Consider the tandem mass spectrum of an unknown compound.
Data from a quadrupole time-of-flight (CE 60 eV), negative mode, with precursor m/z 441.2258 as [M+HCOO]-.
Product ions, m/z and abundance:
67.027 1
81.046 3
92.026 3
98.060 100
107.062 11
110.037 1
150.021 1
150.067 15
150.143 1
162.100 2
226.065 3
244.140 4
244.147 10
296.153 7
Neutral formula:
C21H28N6O2
Groups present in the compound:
amide; pyrrolidine; imidazole; pyrazole
SMILES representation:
Cn1cncc1C1CN(C(=O)c2cnn(C3CC3)c2)CC1CNC(=O)C1(C)CC1
